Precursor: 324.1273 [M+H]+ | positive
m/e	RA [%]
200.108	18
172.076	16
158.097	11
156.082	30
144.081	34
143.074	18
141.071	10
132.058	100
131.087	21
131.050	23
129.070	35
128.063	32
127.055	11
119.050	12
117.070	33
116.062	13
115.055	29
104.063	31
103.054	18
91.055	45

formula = C16H21NO4S
diagnostic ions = 91.055 = benzyl/tropylium
groups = methoxy, sulfonamide, benzene ring, pyrrolidine
smiles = COCC1(S(=O)(=O)N2CCC3(C2)OCc2ccccc23)CC1
instrument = Bruker timsTOF Pro 2
collision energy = 60 eV
ccs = 169.8
